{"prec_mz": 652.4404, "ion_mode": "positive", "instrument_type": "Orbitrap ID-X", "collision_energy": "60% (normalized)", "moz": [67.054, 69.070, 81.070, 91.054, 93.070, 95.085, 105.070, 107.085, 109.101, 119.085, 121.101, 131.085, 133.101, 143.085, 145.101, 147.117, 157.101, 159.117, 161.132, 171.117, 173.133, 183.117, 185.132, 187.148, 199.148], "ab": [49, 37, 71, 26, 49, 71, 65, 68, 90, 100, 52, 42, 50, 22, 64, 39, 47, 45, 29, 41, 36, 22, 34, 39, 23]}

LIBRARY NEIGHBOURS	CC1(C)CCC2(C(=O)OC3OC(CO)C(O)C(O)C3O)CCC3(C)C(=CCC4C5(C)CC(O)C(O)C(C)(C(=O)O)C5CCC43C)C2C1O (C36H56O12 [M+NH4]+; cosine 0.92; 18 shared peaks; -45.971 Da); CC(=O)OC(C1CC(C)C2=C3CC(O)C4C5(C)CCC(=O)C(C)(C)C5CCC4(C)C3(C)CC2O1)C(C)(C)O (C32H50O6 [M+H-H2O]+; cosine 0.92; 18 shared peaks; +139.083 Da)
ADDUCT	[M+NH4]+
FORMULA	C36H58O9
FRAGMENTS	119.085 C9H11+, 109.101 C8H13+, 81.070 C6H9+
NP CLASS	Terpenoids / Triterpenoids / Cucurbitane triterpenoids
NAME	Momordicoside L
SMILES	CC(CC=CC(C)(C)O)C1CCC2(C)C3C(OC4OC(CO)C(O)C(O)C4O)C=C4C(CCC(O)C4(C)C)C3(C=O)CCC12C
REPORTED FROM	Momordica charantia
